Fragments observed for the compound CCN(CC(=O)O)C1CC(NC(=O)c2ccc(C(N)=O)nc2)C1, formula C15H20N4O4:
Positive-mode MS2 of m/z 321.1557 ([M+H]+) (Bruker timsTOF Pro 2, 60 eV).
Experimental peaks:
76.0188;43 C5H2N+
78.0345;905 C5H4N+
82.0652;32 C5H8N+
93.0461;22 C5H5N2+
104.0135;183 C6H2NO+
106.0296;23 C6H4NO+
121.0403;999 C6H5N2O+
139.0520;27 C6H7N2O2+
149.0350;310 C7H5N2O2+
